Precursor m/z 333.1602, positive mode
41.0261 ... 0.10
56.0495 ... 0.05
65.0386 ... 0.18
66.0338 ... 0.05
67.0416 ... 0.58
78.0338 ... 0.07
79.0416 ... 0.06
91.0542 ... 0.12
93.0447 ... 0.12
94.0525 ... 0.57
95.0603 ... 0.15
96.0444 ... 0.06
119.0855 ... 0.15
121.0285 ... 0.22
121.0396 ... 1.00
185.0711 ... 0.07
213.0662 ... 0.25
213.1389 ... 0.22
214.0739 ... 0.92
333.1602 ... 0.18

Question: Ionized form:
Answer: [M+H]+
Question: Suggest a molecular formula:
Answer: C21H20N2O2
Question: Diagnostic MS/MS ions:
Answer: 91.0542 = benzyl/tropylium
Question: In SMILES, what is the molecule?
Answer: CCc1ccccc1COc1ccccc1C(=O)Nc1cccnc1
Question: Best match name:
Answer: Ly93
Question: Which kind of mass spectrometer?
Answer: Orbitrap ID-X, MSn scans merged into one pseudo-MS2
Question: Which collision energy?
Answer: NCE 20/30/40/60 merged
